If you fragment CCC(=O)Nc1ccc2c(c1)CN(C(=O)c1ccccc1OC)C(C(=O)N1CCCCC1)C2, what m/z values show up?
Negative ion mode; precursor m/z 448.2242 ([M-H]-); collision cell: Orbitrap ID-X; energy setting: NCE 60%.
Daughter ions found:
**> 30 %** 41.9980; 93.0340; 121.0287; 136.0396; 174.0913
**5–30 %** 201.1024
